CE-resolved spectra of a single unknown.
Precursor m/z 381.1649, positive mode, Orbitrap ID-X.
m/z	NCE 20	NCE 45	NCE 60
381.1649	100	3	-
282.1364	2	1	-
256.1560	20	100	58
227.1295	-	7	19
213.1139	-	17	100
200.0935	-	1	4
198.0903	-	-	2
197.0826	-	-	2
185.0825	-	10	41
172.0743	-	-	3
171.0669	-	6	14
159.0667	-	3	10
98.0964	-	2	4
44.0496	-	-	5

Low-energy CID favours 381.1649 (C17H20F3N6O+), whereas high-energy CID favours 213.1139 (C12H13N4+).
Q: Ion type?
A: [M+H]+
Q: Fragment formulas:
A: 256.1560 C14H18N5+, 227.1295 C13H15N4+, 213.1139 C12H13N4+, 185.0825 C10H9N4+, 171.0669 C9H7N4+, 159.0667 C8H7N4+
Q: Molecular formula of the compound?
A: C17H19F3N6O
Q: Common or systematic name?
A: Upadacitinib
Q: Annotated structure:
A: CCC1CN(C(=O)NCC(F)(F)F)CC1c1cnc2cnc3[nH]ccc3n12
